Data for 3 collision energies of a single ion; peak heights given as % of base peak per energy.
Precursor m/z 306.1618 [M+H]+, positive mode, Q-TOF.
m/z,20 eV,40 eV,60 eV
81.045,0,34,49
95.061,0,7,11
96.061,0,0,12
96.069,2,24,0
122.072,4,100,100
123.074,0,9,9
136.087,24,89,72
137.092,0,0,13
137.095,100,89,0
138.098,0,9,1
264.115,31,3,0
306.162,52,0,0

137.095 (C9H13O+) dominates at low energy and 122.072 (C6H8N3+) at high energy.
FRAGMENTS	264.115 C13H15FN3O2+; 137.095 C9H13O+; 136.087 C7H10N3+; 122.072 C6H8N3+; 81.045 C4H5N2+
FORMULA	C16H20FN3O2
SMILES	CC(C)Oc1cc(F)ccc1OCc1nnc(C2CC2)n1C
NAME	3-cyclopropyl-5-{[4-fluoro-2-(propan-2-yloxy)phenoxy]methyl}-4-methyl-4H-1,2,4-triazole
